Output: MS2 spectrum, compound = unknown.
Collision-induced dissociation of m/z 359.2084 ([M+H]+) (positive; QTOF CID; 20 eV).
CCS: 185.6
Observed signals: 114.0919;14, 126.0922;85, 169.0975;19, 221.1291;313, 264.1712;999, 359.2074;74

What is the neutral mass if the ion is [M+H]+? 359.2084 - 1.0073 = 358.2011 Da.
Candidates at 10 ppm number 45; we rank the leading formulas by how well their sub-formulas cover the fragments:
C12H26N10OS -0.1 ppm, 100%
C16H27FN4O4 -1.4 ppm, 100%
C19H26N4O3 +1.8 ppm, 100%
Result: C19H26N4O3 (+1.8 ppm, RDBE 9). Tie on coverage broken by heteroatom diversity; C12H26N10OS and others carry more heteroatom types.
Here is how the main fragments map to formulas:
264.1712 C14H22N3O2+, loss of C5H5NO
221.1291 C12H17N2O2+, loss of C7H10N2O
126.0922 C7H12NO+, loss of C12H15N3O2
Spectrum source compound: COC1CC(COc2cccnc2)N(Cc2nc(C3CCCC3)no2)C1, C19H26N4O3.
